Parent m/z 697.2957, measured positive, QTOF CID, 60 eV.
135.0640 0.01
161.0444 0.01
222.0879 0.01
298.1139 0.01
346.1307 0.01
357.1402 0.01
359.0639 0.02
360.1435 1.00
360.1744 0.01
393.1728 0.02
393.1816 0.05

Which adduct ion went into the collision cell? [2M+Na]+. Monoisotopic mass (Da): 337.1539. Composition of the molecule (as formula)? C18H19N5O2. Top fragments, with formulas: 360.1435 C18H19N5NaO2+. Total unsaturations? 12. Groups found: urea, benzene ring. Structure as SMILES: CC(NC(=O)NCc1cccc(Oc2ccccc2)c1)c1nc[nH]n1. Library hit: 1-[(3-phenoxyphenyl)methyl]-3-[1-(1H-1,2,4-triazol-3-yl)ethyl]urea.
